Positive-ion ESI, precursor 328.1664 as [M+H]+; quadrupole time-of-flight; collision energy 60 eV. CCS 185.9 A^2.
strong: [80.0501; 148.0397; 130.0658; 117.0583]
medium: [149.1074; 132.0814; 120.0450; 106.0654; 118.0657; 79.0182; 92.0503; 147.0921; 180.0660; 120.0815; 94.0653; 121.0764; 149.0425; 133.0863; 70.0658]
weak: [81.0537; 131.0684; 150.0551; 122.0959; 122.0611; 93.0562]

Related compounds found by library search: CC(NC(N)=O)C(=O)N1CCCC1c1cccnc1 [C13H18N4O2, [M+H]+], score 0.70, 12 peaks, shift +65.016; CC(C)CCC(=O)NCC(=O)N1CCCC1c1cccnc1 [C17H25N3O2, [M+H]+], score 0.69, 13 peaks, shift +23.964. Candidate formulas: C15H28ClF2NS (-2.4 ppm), C18H21N3O3 (+2.5 ppm), C17H26ClNO3 (-3.0 ppm), C10H25N5O5S (+4.5 ppm), C16H18FN7 (-5.0 ppm); 36 CHNOPSFCl formulas within 10 ppm. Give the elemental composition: C18H21N3O3. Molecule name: methyl 2,4-dimethyl-5-[2-(pyridin-3-yl)pyrrolidine-1-carbonyl]-1H-pyrrole-3-carboxylate. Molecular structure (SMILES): COC(=O)c1c(C)[nH]c(C(=O)N2CCCC2c2cccnc2)c1C.
